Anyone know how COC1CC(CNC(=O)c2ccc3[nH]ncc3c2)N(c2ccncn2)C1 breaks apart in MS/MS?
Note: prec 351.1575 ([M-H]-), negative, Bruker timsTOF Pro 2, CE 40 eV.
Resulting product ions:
{"ms2": {"94.042": 21.0,"116.039": 33.7,"117.047": 79.5,"142.040": 10.2,"142.044": 4.0,"144.033": 7.7,"156.056": 18.1,"160.051": 7.1,"172.052": 100.0,"224.083": 9.2,"351.160": 95.7}}
CCS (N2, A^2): 196.2
